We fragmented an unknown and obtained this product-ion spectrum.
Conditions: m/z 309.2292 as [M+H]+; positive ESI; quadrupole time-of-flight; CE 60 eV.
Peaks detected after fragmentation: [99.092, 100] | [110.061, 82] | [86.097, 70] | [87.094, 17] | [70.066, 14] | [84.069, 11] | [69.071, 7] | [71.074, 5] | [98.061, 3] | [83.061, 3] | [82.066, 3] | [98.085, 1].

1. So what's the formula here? C16H28N4O2
2. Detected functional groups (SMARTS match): amide; primary amine; tertiary amine; piperazine
3. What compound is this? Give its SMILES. Cc1nc(CN2CCN(C(=O)C(N)C(C)(C)C)CC2)oc1C
4. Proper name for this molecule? (2S)-2-amino-1-{4-[(4,5-dimethyl-1,3-oxazol-2-yl)methyl]piperazin-1-yl}-3,3-dimethylbutan-1-one
